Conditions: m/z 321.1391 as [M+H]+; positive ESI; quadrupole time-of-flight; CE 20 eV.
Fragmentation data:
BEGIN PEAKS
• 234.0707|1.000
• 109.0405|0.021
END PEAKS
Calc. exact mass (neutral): 320.1307. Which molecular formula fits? C15H20N4O2S. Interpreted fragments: 234.0707 C11H12N3OS+. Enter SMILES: c1ccsc1C(CNC(=O)c1nccn1C)N1CCOCC1.
